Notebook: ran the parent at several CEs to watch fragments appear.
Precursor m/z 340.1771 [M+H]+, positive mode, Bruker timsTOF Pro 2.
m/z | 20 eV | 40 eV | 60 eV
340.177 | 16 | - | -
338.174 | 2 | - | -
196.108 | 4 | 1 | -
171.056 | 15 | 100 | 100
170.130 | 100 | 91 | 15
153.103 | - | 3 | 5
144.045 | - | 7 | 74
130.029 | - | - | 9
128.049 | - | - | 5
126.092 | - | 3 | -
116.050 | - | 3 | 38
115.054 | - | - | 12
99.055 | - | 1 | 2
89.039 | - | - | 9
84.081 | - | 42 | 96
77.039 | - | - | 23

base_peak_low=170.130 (C8H16N3O+); base_peak_high=171.056 (C10H7N2O+)
Question: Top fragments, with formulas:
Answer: 171.056 C10H7N2O+, 170.130 C8H16N3O+, 84.081 C5H10N+, 77.039 C6H5+
Question: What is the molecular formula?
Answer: C18H21N5O2
Question: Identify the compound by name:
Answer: 1-[1-(3-phenyl-1H-pyrazole-4-carbonyl)piperidin-3-yl]imidazolidin-2-one
Question: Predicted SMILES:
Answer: O=C(c1c[nH]nc1-c1ccccc1)N1CCCC(N2CCNC2=O)C1
